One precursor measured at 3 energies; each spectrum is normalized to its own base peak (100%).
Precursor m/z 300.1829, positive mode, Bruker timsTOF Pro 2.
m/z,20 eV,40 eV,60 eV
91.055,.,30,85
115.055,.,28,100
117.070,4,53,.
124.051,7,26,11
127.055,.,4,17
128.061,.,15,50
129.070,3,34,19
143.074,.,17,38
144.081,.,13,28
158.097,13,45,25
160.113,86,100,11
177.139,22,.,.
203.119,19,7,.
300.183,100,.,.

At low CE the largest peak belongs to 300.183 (C16H22N5O+); by high CE, 115.055 (C9H7+) is largest.
{"adduct": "[M+H]+", "formula": "C16H21N5O", "smiles": "CN1CCC(NC(=O)Cc2cnnn2C)C1c1ccccc1"}
